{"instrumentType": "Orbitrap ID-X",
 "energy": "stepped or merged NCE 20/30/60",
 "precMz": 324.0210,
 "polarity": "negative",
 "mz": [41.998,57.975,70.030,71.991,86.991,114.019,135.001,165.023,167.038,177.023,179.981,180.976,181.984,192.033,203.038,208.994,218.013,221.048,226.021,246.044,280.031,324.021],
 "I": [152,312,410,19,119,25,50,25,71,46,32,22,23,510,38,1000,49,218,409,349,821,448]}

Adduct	[M-H]-
Neutral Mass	325.0288
Formula	C13H12ClN3O3S
Groups	carboxylic acid, thioether, benzene ring, aryl chloride
Smiles	CC(=NNC1=NC(=O)C(CC(=O)O)S1)c1ccc(Cl)cc1
